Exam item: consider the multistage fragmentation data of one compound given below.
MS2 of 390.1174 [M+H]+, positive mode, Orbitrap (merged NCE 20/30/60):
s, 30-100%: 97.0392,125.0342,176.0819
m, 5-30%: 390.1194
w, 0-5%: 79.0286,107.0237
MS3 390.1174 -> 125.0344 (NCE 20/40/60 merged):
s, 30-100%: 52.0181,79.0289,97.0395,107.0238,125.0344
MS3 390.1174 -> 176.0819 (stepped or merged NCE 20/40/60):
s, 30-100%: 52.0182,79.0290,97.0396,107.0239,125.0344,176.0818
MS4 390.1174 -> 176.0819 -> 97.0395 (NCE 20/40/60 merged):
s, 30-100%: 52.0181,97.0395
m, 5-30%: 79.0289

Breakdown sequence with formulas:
C18H15F3N5O2+ -(C9H5F3N2O)-> C9H10N3O+ -(C5H5N)-> C4H5N2O+
Which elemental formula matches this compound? C18H14F3N5O2. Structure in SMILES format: FC(F)(F)c1cccc(-c2noc(C3CCCN3C(=O)c3cnccn3)n2)c1. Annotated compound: 2-(2-{3-[3-(TRIFLUOROMETHYL)PHENYL]-1,2,4-OXADIAZOL-5-YL}PYRROLIDINE-1-CARBONYL)PYRAZINE.
